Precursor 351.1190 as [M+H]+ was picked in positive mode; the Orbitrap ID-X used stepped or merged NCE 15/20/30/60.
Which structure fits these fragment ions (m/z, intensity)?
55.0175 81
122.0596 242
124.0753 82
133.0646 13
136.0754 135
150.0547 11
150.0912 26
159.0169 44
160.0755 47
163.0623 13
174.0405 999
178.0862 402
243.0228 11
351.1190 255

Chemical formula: C17H22N2O2S2. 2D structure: C(=O)(CCSc1nc(C(C)(C)C)cs1)Nc1ccc(OC)cc1.
